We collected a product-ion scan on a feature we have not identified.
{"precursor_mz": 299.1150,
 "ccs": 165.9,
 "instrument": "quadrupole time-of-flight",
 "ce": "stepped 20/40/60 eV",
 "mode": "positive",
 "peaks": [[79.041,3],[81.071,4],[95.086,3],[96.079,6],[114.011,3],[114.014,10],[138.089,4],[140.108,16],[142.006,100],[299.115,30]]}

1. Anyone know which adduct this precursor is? [M+H]+
2. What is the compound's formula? C14H19ClN2O3
3. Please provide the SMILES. Cn1cc(Cl)cc1C(=O)N1CCCC(CCC(=O)O)C1
